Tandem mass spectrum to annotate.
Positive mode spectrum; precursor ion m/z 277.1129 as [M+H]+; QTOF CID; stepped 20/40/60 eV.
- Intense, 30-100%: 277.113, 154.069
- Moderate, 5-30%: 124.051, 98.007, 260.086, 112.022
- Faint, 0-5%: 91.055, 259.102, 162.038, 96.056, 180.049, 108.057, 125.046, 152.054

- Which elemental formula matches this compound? C13H16N4OS
- Structure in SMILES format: Cn1ccc(NC(=O)c2scnc2C2CCCC2)n1
